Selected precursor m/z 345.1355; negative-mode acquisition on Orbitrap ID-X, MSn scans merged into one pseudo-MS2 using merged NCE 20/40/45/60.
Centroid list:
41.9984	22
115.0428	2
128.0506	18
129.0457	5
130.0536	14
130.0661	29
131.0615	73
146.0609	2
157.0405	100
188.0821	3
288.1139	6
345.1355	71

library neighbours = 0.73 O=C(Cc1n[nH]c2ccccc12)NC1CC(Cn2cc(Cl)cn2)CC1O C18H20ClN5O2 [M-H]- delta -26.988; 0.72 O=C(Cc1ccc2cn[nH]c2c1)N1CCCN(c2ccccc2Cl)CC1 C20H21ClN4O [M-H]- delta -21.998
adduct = [M-H]-
formula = C20H18N4O2
fragments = 157.0405 C9H5N2O-; 131.0615 C8H7N2-; 130.0661 C9H8N-
diagnostic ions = 41.9984 = cyanate
rdbe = 14
smiles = CNC(=O)c1cc2cc(NC(=O)Cc3c[nH]c4ccccc34)ccc2[nH]1
